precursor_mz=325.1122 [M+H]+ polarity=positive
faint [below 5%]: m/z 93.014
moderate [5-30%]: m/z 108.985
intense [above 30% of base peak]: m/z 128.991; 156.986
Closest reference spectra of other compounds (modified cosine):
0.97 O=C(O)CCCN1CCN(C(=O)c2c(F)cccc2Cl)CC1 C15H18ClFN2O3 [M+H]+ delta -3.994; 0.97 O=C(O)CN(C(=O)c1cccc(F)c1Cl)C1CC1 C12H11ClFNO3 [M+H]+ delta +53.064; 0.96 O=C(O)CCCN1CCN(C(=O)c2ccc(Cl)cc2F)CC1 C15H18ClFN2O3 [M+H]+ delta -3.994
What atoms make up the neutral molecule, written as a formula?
C16H18ClFN2O2
2D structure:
N1(C(=O)c2ccc(Cl)cc2F)CCN(C(=O)C2CCC2)CC1
Instrument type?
Bruker timsTOF Pro 2
Which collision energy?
60 eV
Collision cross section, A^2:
178.4
